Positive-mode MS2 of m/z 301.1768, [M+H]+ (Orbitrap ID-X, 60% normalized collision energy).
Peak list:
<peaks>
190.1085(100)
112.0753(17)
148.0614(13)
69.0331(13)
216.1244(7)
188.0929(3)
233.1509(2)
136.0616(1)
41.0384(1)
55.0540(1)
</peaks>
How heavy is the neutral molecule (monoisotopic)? 300.1699
Precursor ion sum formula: C15H21N6O+
Which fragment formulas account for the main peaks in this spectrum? 190.1085 C9H12N5+, 148.0614 C6H6N5+, 112.0753 C6H10NO+
Fragment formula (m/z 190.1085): C9H12N5+
Elemental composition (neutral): C15H20N6O
Which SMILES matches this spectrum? O=C(NCCn1ncc2c(N3CCCC3)ncnc21)C1CC1
